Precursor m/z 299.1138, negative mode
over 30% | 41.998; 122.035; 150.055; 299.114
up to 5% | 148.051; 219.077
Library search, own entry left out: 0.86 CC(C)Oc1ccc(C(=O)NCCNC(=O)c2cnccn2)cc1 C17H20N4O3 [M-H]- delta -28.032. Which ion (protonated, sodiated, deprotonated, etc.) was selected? [M-H]-. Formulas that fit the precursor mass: C10H25ClN4S2 (+0.5 ppm), C12H20ClF3N2O (-1.8 ppm), C15H24O2S2 (-2.3 ppm), C15H16N4O3 (-3.9 ppm); 19 CHNOPSFCl formulas within 5 ppm. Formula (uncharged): C15H16N4O3. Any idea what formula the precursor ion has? C15H15N4O3-. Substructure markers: 41.998 = cyanate. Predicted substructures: amide; methoxy; benzene ring. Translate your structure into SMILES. COc1cccc(C(=O)NCCNC(=O)c2cnccn2)c1. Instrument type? Orbitrap ID-X. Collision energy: 30% (normalized).
